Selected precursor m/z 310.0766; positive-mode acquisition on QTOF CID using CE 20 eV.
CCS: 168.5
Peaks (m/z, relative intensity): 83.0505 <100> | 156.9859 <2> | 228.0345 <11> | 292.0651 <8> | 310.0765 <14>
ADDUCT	[M+H]+
FORMULA	C14H13ClFN3O2
GROUPS	amide, benzene ring, aryl fluoride, aryl chloride
SMILES	CC1CC1C(=O)NCc1noc(-c2ccc(Cl)cc2F)n1
